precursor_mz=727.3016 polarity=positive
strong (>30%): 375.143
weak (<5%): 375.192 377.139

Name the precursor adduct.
[2M+Na]+
MolecularFormula:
C18H25ClN2O3
What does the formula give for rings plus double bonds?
7
MS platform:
Bruker timsTOF Pro 2
Collision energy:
40 eV
CCS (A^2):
245.4
